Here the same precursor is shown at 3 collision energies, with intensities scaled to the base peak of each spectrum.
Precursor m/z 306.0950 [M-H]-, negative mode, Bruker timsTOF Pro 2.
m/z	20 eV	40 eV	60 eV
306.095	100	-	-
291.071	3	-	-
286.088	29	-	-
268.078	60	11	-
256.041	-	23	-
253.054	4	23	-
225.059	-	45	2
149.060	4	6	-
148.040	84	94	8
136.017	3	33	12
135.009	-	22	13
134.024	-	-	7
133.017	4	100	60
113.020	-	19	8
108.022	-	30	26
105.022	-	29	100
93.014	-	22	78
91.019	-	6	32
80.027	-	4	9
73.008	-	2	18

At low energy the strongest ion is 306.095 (C16H14F2NO3-), but at high energy 105.022 (C6H3NO-) outgrows it.
- Main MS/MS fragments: 286.088 C16H13FNO3-, 268.078 C16H11FNO2-, 256.041 C14H7FNO3-, 253.054 C15H8FNO2-, 225.059 C14H8FNO-, 148.040 C8H6NO2-, 135.009 C7H3O3-, 133.017 C7H3NO2-
- Which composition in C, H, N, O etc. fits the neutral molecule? C16H15F2NO3
- Translate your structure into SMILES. COc1ccc(C(=O)NC(C)c2ccc(F)cc2F)c(O)c1
- State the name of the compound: N-[1-(2,4-difluorophenyl)ethyl]-2-hydroxy-4-methoxybenzamide
